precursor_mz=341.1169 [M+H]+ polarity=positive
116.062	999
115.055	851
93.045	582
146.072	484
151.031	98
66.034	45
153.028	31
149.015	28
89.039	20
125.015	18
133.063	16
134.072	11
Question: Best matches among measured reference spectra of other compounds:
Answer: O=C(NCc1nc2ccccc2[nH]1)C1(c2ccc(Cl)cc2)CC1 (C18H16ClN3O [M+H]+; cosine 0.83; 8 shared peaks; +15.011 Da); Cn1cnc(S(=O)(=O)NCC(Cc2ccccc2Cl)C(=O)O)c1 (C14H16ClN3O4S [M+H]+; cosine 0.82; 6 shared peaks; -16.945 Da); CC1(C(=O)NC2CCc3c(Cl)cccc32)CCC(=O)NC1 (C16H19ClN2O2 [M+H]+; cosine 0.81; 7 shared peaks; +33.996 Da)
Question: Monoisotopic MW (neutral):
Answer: 340.1091
Question: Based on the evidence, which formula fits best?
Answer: C18H17ClN4O
Question: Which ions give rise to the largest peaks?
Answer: 146.072 C8H8N3+; 116.062 C9H8+; 115.055 C9H7+
Question: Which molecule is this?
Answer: 1-(4-chlorophenyl)-N-(2-{[1,2,4]triazolo[4,3-a]pyridin-3-yl}ethyl)cyclopropane-1-carboxamide
Question: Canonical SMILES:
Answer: O=C(NCCc1nnc2ccccn12)C1(c2ccc(Cl)cc2)CC1
Question: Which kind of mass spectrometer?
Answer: Bruker timsTOF Pro 2
Question: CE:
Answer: 60 eV
Question: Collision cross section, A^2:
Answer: 181.2
